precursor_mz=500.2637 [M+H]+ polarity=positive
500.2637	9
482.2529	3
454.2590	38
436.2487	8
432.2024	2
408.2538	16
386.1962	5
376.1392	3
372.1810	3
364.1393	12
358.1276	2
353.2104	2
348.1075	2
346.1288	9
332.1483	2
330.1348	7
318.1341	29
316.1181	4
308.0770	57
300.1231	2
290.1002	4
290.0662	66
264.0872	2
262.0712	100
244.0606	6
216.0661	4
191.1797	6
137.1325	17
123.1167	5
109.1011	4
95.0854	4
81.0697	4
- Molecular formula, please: C28H37NO7
- Record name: 2-[5,7-dihydroxy-3-oxo-6-[(2E,6E)-3,7,11-trimethyldodeca-2,6,10-trienyl]-1H-isoindol-2-yl]pentanedioic acid
- Putative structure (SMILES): C(Cc1c(O)cc2c(c1O)CN(C(CCC(=O)O)C(=O)O)C2=O)=C(C)CCC=C(C)CCC=C(C)C
- Instrument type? Orbitrap ID-X
- Collision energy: 20% (normalized)
